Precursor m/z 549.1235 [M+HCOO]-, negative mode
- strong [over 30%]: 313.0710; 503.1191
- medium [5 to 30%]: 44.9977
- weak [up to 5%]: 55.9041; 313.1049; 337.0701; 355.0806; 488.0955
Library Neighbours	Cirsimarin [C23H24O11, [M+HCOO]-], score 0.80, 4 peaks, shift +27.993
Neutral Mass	504.1268
Formula	C24H24O12
Class	Phenylpropanoids and polyketides / Flavonoids
Smiles	COC(=O)C1OC(Oc2cc3oc(-c4ccc(OC)cc4)cc(=O)c3c(O)c2OC)C(O)C(O)C1O
Name	Comanthosid A
Reported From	Comanthosphace japonica
Instrument	Orbitrap ID-X
Collision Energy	20% (normalized)
